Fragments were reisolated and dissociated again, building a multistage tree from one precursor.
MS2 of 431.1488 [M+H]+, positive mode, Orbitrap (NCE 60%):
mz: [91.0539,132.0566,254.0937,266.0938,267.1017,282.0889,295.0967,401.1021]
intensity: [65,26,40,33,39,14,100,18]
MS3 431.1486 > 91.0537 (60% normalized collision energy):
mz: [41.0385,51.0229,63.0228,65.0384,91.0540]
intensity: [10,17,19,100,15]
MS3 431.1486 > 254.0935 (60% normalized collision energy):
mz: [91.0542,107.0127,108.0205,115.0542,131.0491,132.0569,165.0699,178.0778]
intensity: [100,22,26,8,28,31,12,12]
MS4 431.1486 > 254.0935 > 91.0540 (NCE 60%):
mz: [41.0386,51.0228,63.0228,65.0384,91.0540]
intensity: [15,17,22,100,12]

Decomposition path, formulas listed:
C26H23O6+ -(C19H16O6)-> C7H7+
C26H23O6+ -(C10H9O3)-> C16H14O3+ -(C9H7O3)-> C7H7+
{"formula": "C26H22O6", "smiles": "COc1ccccc1-c1c(C)oc2cc(OCC(=O)OCc3ccccc3)ccc2c1=O"}
